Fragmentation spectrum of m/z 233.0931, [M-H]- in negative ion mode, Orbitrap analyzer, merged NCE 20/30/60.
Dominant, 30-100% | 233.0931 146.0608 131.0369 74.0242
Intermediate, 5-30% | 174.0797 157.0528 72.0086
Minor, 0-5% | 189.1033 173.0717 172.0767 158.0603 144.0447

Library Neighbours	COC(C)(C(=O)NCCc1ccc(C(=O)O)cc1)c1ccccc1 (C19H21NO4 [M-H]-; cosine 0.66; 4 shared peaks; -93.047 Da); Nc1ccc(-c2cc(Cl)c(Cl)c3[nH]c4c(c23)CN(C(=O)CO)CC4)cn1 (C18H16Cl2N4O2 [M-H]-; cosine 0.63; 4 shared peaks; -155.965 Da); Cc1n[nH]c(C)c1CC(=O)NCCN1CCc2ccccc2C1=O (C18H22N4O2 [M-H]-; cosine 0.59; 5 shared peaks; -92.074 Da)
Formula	C12H14N2O3
Precursor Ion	C12H13N2O3-
Diagnostic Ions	74.0242 = glycinate
Class	Indoles and derivatives
Smiles	COc1ccc2[nH]cc(CC(N)C(=O)O)c2c1
Name	5-Methoxy-dl-tryptophan
Reported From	Solanum lycopersicum
